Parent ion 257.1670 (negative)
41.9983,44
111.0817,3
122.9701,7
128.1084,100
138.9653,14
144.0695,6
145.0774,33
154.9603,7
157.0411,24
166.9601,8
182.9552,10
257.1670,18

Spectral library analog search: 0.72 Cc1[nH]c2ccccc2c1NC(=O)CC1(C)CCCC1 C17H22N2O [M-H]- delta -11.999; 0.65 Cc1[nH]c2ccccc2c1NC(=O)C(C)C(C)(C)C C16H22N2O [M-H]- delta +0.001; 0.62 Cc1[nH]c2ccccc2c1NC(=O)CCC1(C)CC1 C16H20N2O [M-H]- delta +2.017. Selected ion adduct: [M-H]-. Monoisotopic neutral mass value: 258.1732. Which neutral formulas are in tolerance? C13H23FN2O2 (-0.3 ppm), C14H27O2P (-2.3 ppm), C16H22N2O (+4.1 ppm); 4 CHNOPSFCl formulas within 5 ppm. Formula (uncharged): C16H22N2O. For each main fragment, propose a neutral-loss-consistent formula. 157.0411 C9H5N2O-, 145.0774 C9H9N2-, 144.0695 C9H8N2-, 128.1084 C7H14NO-, 111.0817 C7H11O-, 41.9983 CNO-. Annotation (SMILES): Cc1[nH]c2ccccc2c1NC(=O)CCC(C)(C)C. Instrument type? Orbitrap ID-X. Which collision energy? 45% (normalized).
